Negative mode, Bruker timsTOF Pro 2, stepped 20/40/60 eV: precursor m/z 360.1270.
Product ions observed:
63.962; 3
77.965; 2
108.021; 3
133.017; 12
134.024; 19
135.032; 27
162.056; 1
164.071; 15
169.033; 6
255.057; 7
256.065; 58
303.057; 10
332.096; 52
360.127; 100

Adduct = [M-H]-
Formula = C19H23NO4S
Smiles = CCOc1ccc2c(c1)C(NS(=O)(=O)Cc1ccccc1C)CCO2
Name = N-(6-ethoxy-3,4-dihydro-2H-1-benzopyran-4-yl)-1-(2-methylphenyl)methanesulfonamide
